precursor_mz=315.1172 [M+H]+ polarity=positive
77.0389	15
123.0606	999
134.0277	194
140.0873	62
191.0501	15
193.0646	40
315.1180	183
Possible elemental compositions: C14H19FN2O3S (-0.4 ppm), C8H20FN6O2PS (+2.9 ppm), C9H14F4N6O2 (-4.8 ppm), C12H16F2N6S (-8.3 ppm); 52 CHNOPSFCl formulas within 10 ppm. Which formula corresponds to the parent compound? C14H19FN2O3S. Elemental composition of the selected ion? C14H20FN2O3S+. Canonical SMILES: Cc1ccc(CNC(=O)CCN2CCCS2(=O)=O)cc1F. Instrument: Bruker timsTOF Pro 2. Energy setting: 20 eV. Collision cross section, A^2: 171.3.
